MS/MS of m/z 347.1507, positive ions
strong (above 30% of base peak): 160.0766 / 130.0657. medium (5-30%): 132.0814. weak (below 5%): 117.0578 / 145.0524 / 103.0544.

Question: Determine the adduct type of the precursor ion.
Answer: [M+H]+
Question: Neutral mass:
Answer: 346.1430
Question: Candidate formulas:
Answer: C17H27FO2S2 (-0.7 ppm), C20H18N4O2 (+1.3 ppm), C10H27N4O5PS (-1.6 ppm), C12H22N6O4S (+3.2 ppm), C15H19ClN8 (+3.8 ppm); 71 CHNOPSFCl formulas within 10 ppm
Question: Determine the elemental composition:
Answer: C20H18N4O2
Question: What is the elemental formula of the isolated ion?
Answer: C20H19N4O2+
Question: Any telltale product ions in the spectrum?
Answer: 130.0657 = indolylmethyl (quinolinium)
Question: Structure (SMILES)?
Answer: COc1cccc2[nH]cc(CC(=O)Nc3cccc(-c4cn[nH]c4)c3)c12
Question: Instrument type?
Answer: Bruker timsTOF Pro 2
Question: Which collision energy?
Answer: 40 eV
Question: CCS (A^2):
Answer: 189.1
